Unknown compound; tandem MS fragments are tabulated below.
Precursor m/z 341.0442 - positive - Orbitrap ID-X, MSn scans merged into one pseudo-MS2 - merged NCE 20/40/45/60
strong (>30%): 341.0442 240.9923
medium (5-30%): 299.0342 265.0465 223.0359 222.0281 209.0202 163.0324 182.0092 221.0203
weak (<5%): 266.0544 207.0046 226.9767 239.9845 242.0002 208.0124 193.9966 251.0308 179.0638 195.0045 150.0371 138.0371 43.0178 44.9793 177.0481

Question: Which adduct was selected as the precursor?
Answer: [M+H]+
Question: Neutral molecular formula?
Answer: C14H16N2O2S3
Question: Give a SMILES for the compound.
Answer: CC(=O)CSc1nc(SCC(C)=O)c2c(C)c(C)sc2n1
